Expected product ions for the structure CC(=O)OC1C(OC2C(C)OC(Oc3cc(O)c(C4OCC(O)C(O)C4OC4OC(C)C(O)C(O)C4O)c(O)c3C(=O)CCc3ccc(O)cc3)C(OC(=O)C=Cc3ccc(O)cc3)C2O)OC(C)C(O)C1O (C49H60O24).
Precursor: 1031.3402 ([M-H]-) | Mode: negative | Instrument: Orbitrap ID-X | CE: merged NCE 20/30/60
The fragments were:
m/z = 119.0500; 179.0345; 189.0551; 191.0345; 205.0499; 221.0448; 233.0446; 339.0853
rel. int. = 16; 15; 15; 13; 20; 12; 66; 100
assignment = C8H7O-; C9H7O4-; C11H9O3-; -; C11H9O4-; -; -; -
